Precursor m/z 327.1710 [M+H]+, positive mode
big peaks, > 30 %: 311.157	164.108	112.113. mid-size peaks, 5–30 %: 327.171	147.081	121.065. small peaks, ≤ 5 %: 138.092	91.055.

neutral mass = 326.1630
formula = C19H22N2O3
diagnostic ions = 91.055 = benzyl/tropylium
groups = phenol; methoxy; urea; benzene ring
smiles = COc1ccccc1C1CC1NC(=O)NCCc1cccc(O)c1
instrument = Bruker timsTOF Pro 2
collision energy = 20 eV
ccs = 175.5
